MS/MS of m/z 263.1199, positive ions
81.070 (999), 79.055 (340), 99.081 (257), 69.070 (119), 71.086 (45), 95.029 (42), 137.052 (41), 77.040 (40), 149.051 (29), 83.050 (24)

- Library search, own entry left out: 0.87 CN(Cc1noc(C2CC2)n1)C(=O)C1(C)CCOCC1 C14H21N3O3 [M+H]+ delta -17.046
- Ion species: [M+H]+
- Which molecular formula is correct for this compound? C14H15FN2O2
- Precursor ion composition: C14H16FN2O2+
- Can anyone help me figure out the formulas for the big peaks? 99.081 C6H11O+; 81.070 C6H9+; 69.070 C5H9+
- SMILES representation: CC1(c2nc(-c3cccc(F)c3)no2)CCOCC1
- MS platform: Bruker timsTOF Pro 2
- Energy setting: 40 eV
- Collision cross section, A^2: 156.4
